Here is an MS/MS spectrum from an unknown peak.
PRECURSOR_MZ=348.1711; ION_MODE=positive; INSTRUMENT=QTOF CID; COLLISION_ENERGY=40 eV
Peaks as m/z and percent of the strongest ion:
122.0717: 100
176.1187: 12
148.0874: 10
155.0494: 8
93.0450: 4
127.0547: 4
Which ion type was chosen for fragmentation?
[M+H]+
Loss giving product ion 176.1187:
C11H8O2
Give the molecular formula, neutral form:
C21H21N3O2
What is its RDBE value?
13
Can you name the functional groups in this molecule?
amide, alcohol, aniline nitrogen, benzene ring, pyridine, piperidine
Any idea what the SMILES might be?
C(=O)(Nc1cccnc1N1CCC(O)CC1)c1ccc2ccccc2c1
Exam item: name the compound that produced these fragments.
N-[2-(4-hydroxypiperidin-1-yl)pyridin-3-yl]naphthalene-2-carboxamide
